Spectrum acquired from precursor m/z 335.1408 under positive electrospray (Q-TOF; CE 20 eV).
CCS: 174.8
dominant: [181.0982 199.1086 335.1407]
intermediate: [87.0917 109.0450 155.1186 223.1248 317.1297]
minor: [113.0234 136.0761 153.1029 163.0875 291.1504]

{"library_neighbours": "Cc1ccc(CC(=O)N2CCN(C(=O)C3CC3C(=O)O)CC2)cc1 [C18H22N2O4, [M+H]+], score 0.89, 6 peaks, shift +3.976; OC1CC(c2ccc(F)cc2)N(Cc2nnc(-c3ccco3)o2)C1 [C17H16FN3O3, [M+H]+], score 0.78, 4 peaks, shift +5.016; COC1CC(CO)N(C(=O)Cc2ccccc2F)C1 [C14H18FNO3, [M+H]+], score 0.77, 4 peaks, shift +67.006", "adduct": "[M+H]+", "candidate_formulas": "C17H19FN2O4 (+1.9 ppm), C9H23FN4O6S (+3.9 ppm), C25H18O (-6.7 ppm), C14H23FN2O4S (-8.2 ppm); 64 CHNOPSFCl formulas within 10 ppm", "formula": "C17H19FN2O4", "fragments": "317.1297 C17H18FN2O3+; 223.1248 C12H16FN2O+; 155.1186 C8H15N2O+", "smiles": "O=C(Cc1ccccc1F)N1CCN(C(=O)C2(C(=O)O)CC2)CC1", "name": "1-{4-[2-(2-fluorophenyl)acetyl]piperazine-1-carbonyl}cyclopropane-1-carboxylic acid"}
